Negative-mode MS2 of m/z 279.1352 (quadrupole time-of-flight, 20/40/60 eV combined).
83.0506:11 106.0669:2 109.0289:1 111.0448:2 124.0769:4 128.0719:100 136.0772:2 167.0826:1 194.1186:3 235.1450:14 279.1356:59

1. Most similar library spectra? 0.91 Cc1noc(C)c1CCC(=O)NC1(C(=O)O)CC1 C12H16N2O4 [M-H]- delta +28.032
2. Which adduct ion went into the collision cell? [M-H]-
3. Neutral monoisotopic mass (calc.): 280.1423
4. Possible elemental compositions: C14H20N2O4 (+0.6 ppm), C12H25O5P (-5.3 ppm), C15H21FN2S (+5.5 ppm), C13H23F2O2P (+7.5 ppm); 18 CHNOPSFCl formulas within 10 ppm
5. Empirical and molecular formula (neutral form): C14H20N2O4
6. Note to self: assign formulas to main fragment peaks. 235.1450 C13H19N2O2-, 128.0719 C6H10NO2-, 124.0769 C7H10NO-, 83.0506 C5H7O-
7. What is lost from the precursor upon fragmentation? CO2 (carbon dioxide) to 235.1450
8. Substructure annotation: carboxylic acid; amide
9. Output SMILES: Cc1noc(C)c1C(C)C(=O)NC(C)(C(=O)O)C1CC1
